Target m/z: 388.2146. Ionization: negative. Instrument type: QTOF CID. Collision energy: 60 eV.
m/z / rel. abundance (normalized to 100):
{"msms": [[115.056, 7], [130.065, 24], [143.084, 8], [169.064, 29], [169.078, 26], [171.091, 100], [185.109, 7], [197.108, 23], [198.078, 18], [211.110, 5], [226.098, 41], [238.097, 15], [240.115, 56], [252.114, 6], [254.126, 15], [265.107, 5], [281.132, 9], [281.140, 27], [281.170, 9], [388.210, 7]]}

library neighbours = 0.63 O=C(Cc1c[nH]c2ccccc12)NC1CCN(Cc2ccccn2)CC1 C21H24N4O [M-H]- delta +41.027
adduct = [M-H]-
formula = C23H27N5O
precursor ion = C23H26N5O-
fragments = 281.140 C16H17N4O-, 240.115 C14H14N3O-, 226.098 C13H12N3O-, 171.091 C11H11N2-, 169.078 C11H9N2-
smiles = Cc1ccc(-c2cc(C(=O)N3CCN(C(C)c4ccccn4)CC3)[nH]n2)cc1C
name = 1-[3-(3,4-dimethylphenyl)-1H-pyrazole-5-carbonyl]-4-[1-(pyridin-2-yl)ethyl]piperazine
